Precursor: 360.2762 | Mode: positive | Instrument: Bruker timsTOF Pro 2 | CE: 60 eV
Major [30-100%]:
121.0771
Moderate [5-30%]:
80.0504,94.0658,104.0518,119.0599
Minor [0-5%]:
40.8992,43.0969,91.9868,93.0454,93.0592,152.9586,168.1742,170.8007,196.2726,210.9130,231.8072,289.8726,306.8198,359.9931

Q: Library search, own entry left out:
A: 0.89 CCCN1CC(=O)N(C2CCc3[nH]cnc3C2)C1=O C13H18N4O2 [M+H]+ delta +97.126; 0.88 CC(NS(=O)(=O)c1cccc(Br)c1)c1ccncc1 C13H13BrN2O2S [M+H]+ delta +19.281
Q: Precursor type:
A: [M+H]+
Q: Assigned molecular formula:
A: C20H33N5O
Q: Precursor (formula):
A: C20H34N5O+
Q: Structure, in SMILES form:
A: c1(N(C)C(C)C)ccc(CN2CCN(C(C)C(=O)NC3CC3)CC2)cn1
